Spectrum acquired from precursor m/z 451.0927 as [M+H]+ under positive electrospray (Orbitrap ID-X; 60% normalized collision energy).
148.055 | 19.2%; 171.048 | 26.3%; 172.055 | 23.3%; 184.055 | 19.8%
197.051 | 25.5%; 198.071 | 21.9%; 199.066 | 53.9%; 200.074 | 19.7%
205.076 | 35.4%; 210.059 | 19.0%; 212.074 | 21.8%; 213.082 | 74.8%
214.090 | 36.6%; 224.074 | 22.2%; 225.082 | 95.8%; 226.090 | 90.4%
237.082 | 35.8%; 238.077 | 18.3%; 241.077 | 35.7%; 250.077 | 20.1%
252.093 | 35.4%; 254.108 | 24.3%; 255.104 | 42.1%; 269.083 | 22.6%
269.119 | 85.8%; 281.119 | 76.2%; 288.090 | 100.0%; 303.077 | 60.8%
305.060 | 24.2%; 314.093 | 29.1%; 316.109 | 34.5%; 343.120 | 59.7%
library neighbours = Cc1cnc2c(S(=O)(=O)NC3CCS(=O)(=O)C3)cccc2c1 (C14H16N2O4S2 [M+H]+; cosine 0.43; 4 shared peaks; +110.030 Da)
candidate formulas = C17H16FN6O6P (+0.3 ppm), C21H20ClF5OS (+2.4 ppm), C19H12ClFN10O (-3.1 ppm), C25H19ClO6 (-3.5 ppm); 189 CHNOPSFCl formulas within 5 ppm
formula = C17H16FN6O6P
fragments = 225.082 C14H10FN2+, 213.082 C13H10FN2+, 199.066 C12H8FN2+
class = Pyridines and derivatives / Phenylpyridines
smiles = Cn1nnc(-c2ccc(-c3ccc(N4CC(COP(=O)(O)O)OC4=O)cc3F)cn2)n1
name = Tedizolid phosphate
